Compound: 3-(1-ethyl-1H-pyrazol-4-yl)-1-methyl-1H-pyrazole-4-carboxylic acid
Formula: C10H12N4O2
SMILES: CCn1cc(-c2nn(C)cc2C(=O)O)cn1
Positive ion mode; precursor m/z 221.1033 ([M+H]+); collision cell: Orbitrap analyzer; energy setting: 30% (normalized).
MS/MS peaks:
#|m/z|intensité|attribution
1|148.0505|3|
2|173.0823|5|C9H9N4+
3|175.0615|20|C8H7N4O+
4|175.0979|2|C9H11N4+
5|185.0822|4|C10H9N4+
6|203.0927|100|C10H11N4O+
7|221.1033|16|C10H13N4O2+
